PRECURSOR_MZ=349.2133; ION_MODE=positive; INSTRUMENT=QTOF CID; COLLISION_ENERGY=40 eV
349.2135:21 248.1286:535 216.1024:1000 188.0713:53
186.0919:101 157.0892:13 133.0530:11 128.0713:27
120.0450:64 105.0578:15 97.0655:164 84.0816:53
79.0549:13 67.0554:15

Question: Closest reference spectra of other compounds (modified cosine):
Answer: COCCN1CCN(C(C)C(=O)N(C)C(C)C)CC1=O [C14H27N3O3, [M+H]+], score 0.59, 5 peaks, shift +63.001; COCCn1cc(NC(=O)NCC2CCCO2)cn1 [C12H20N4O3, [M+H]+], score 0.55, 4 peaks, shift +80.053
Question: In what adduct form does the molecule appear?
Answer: [M+H]+
Question: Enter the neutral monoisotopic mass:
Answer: 348.2049
Question: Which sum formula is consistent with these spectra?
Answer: C19H28N2O4
Question: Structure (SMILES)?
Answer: COC1(CNc2ccc(C(=O)N3CCC(O)CC3)cc2)CCOCC1
